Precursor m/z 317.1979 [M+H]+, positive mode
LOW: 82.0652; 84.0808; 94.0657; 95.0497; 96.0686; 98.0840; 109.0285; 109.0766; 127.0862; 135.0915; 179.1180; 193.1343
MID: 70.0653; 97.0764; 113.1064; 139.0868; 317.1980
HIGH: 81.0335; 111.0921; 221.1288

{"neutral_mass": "316.1899", "formula": "C17H24N4O2", "precursor_ion": "C17H25N4O2+", "fragments": "221.1288 C12H17N2O2+; 139.0868 C7H11N2O+; 111.0921 C6H11N2+; 81.0335 C5H5O+; 70.0653 C4H8N+", "name": "1-{5-[(3,5-dimethyl-1H-pyrazol-1-yl)methyl]furan-2-carbonyl}-2,4-dimethylpiperazine", "smiles": "Cc1cc(C)n(Cc2ccc(C(=O)N3CCN(C)CC3C)o2)n1", "instrument": "Bruker timsTOF Pro 2", "collision_energy": "stepped 20/40/60 eV", "ccs": "178.3"}
